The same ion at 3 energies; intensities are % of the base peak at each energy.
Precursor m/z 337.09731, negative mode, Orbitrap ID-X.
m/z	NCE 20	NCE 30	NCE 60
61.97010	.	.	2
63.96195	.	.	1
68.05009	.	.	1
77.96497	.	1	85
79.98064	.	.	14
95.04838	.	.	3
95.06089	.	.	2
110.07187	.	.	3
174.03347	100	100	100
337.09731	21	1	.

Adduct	[M-H]-
Fragments	174.03347 C5H8N3O2S-, 79.98064 H2NO2S-, 77.96497 NO2S-
Formula	C14H18N4O4S
Smiles	Cc1cnn(C)c1S(=O)(=O)NCC(Cc1ccccn1)C(=O)O
